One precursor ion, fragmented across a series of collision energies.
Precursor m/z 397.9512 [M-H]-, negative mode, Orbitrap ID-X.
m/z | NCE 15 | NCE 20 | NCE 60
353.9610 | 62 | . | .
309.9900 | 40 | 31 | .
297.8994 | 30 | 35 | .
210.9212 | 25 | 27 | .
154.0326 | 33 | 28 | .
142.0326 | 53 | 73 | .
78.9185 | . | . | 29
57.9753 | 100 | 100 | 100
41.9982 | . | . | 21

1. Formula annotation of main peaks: 353.9610 C14H13BrNOS2-; 309.9900 C13H13BrNOS-; 297.8994 C10H5BrNOS2-; 210.9212 C8H4BrS-; 154.0326 C7H8NOS-; 142.0326 C6H8NOS-; 78.9185 Br-; 57.9753 CNS-
2. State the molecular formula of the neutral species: C15H14BrNO3S2
3. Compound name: BH3I-1
4. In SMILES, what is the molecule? CC(C)C(C(=O)O)N1C(=O)C(=Cc2ccc(Br)cc2)SC1=S
